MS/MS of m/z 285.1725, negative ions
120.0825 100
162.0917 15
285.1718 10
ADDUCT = [M-H]-
CANDIDATE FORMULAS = C16H22N4O (+1.5 ppm), C15H27ClN2O (-4.9 ppm), C11H22F4N4 (+6.0 ppm), C9H19FN10 (+6.8 ppm); 10 CHNOPSFCl formulas within 10 ppm
FORMULA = C16H22N4O
SMILES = Cc1ccc(NC(=O)CC(C)Nc2cnn(C)c2)c(C)c1
INSTRUMENT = Bruker timsTOF Pro 2
COLLISION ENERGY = 20 eV
CCS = 176.4
